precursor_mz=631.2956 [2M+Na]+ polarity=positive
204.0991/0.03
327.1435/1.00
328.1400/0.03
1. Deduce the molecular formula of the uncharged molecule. C15H20N4O3
2. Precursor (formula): C30H40N8NaO6+
3. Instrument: Bruker timsTOF Pro 2
4. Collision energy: stepped 20/40/60 eV
5. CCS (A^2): 240.2
